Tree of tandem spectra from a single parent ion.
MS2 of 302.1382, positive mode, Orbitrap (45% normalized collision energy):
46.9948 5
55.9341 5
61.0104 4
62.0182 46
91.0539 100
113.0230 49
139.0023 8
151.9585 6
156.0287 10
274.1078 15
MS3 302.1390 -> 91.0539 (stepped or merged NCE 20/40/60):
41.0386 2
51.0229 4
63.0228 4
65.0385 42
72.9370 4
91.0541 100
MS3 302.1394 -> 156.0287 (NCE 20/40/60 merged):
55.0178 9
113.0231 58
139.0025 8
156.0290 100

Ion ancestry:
C17H20NO4+ -(C10H13NO4)-> C7H7+
C17H20NO4+ -(C11H14)-> C6H6NO4+
How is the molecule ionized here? [M+H]+. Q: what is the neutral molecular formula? C17H19NO4. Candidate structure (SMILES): CCOc1coc(C(=O)NCCCc2ccccc2)cc1=O.
